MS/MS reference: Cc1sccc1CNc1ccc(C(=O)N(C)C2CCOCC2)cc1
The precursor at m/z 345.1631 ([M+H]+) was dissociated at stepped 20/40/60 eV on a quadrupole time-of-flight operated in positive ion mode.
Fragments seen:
77.0390 3
92.0499 3
111.0268 72
120.0446 20
230.0640 100
345.1636 12
Ion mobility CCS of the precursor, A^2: 192.4
